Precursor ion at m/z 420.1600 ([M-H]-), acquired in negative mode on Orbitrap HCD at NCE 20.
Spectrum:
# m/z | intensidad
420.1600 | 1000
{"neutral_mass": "421.1671", "formula": "C20H27N3O5S", "precursor_ion": "C20H26N3O5S-"}
